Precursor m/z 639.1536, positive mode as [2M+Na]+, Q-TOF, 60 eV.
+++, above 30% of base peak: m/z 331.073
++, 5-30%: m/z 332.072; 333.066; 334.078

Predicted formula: C14H16N2O4S
